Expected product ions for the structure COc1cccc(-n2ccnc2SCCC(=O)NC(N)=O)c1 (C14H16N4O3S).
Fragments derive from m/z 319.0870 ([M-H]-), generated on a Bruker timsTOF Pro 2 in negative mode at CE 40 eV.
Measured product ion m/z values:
205.044 (rel. 1000) (C10H9N2OS-)
190.021 (rel. 630) (C9H6N2OS-)
173.073 (rel. 283) (C10H9N2O-)
189.013 (rel. 234) (C9H5N2OS-)
153.013 (rel. 43) (C6H5N2OS-)
163.010 (rel. 40)
157.041 (rel. 33) (C9H5N2O-)
243.023 (rel. 30) (C12H7N2O2S-)
158.048 (rel. 29)
131.037 (rel. 23)
259.055 (rel. 21) (C13H11N2O2S-)
Ion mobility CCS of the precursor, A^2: 179.6
